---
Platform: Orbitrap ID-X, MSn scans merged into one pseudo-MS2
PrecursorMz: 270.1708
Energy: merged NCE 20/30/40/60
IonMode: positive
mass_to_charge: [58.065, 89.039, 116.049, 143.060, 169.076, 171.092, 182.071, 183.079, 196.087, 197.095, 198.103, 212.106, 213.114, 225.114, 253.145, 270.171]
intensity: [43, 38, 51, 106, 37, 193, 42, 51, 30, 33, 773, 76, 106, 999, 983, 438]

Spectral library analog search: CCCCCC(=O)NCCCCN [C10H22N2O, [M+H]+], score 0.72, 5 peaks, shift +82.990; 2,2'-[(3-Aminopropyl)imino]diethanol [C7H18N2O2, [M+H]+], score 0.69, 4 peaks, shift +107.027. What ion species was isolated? [M+H]+. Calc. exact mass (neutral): 269.1640. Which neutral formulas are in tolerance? C7H23N7O2S (+0.5 ppm), C11H24FNO5 (-1.2 ppm), C15H19N5 (-1.9 ppm), C14H23NO4 (+3.0 ppm), C12H25F2NOS (+3.8 ppm). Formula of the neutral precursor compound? C15H19N5. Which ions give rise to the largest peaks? 253.145 C15H17N4+; 225.114 C13H13N4+; 198.103 C12H12N3+. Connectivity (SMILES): Cc1ccc2nc(NCCCN)c3ncc(C)n3c2c1.
